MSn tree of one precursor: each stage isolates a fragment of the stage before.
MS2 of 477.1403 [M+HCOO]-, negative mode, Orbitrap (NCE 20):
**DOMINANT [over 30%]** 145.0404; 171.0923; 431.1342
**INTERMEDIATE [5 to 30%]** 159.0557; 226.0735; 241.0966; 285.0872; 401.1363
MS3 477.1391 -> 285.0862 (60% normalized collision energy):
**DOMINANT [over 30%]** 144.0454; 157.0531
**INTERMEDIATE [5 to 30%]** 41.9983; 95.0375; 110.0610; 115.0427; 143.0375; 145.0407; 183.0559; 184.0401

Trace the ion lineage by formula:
C24H21N4O7- -(C9H8N2O3)-> C15H13N2O4-
Empirical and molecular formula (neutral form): C23H20N4O5
Based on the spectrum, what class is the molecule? Organic acids and derivatives > Carboxylic acids and derivatives > Amino acids, peptides, and analogues
Which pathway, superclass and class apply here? Alkaloids / Anthranilic acid alkaloids
Structure, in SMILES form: CC1(C)C(=O)N2c3ccccc3C3(CC(n4cnc5ccccc5c4=O)C(=O)O3)C2N1O
Title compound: Tryptoquivaline G
source_family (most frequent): Trichocomaceae
